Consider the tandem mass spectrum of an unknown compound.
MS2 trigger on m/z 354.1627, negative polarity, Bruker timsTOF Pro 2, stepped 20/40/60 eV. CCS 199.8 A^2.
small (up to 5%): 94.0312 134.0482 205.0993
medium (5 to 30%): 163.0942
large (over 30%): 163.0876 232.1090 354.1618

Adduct [M-H]- -> M = 354.1627 + 1.0073 = 355.1700 Da
Taking C20H22FN3O2 from the 47 candidates at 10 ppm (+1.0 ppm error, RDBE 11).
Main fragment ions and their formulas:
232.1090 C12H14N3O2-, loss of C8H7F
205.0993 C11H13N2O2-, loss of C9H8FN
163.0876 C9H11N2O-, loss of C11H10FNO
Substructure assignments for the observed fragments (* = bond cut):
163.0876 *c1ccc(N2CCOCC2)nc1
All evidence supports C20H22FN3O2 with the connectivity O=C(NC1CC(c2ccccc2F)C1)c1ccc(N2CCOCC2)nc1.
